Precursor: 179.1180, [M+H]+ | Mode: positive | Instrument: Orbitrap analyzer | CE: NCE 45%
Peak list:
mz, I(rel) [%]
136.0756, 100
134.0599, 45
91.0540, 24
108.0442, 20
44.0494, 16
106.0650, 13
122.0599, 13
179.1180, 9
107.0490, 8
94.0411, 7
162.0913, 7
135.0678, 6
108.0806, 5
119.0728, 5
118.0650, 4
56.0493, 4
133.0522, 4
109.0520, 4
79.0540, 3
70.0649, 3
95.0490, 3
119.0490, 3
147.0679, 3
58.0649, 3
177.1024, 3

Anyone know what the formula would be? C10H14N2O. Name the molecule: 1-(4-Hydroxyphenyl)piperazine. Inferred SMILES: N1(c2ccc(O)cc2)CCNCC1.
